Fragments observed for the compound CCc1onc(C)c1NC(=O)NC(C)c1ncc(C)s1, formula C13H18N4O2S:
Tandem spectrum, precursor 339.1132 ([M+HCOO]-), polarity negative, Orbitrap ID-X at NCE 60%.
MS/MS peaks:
41.9981[14] 44.9977[100] 64.0187[6] 84.0449[8] 98.0065[18] 111.0195[2] 183.0115[3]
